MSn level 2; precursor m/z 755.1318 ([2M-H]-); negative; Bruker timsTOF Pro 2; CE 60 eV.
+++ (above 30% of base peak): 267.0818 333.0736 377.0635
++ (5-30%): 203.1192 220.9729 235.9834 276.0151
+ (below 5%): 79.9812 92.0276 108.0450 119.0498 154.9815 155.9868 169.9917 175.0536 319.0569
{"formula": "C14H16F2N2O6S", "fragments": "319.0569 C12H13F2N2O4S-, 235.9834 C7H4F2NO4S-", "groups": "carboxylic acid; tertiary amine; sulfonamide; benzene ring; piperidine", "smiles": "O=C(O)CN1CCC(NS(=O)(=O)c2ccc3c(c2)OC(F)(F)O3)CC1", "name": "2-[4-(2,2-difluoro-1,3-dioxaindane-5-sulfonamido)piperidin-1-yl]acetic acid"}
